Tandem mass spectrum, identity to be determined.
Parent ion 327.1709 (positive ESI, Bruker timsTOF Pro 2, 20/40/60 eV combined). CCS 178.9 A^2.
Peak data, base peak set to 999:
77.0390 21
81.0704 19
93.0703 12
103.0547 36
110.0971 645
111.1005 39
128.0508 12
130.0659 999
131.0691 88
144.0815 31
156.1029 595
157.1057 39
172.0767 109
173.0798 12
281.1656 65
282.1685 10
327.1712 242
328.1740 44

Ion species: [M+H]+
Elemental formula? C19H22N2O3
Elucidated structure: c1c[nH]c2ccc(CCC(=O)N3CC4CCCC4C3C(=O)O)cc12
